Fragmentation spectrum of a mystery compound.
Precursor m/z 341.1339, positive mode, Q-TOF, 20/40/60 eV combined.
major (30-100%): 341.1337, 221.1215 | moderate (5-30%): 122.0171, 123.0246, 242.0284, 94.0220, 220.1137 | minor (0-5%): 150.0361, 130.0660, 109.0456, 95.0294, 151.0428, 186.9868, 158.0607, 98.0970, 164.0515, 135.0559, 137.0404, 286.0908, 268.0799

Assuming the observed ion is [M+H]+, M is 341.1339 - 1.0073 = 340.1266 Da.
69 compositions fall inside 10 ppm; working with C16H21FN2O3S (+2.7 ppm; RDBE 7).
Fragment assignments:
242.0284 C10H9FNO3S+, loss of C6H13N
220.1137 C13H15FNO+, loss of C3H7NO2S
186.9868 C7H4FO3S+, loss of C9H18N2
150.0361 C8H8NS+, loss of C8H14FNO3
123.0246 C7H4FO+, loss of C9H18N2O2S
122.0171 C7H3FO+, loss of C9H19N2O2S
109.0456 C7H6F+, loss of C9H16N2O3S; fluorobenzyl
95.0294 C6H4F+, loss of C10H18N2O3S
94.0220 C6H3F+, loss of C10H19N2O3S
Fragment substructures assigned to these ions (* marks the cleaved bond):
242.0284 *C(=O)c1ccc(F)c(S(=O)(=O)NC2CC2)c1
220.1137 *c1cc(C(=O)N2CCCCCC2)ccc1F
186.9868 *C(=O)c1ccc(F)c(S(*)(=O)=O)c1
123.0246 *C(=O)c1ccc(F)c(*)c1
Answer: C16H21FN2O3S, O=C(c1ccc(F)c(S(=O)(=O)NC2CC2)c1)N1CCCCCC1
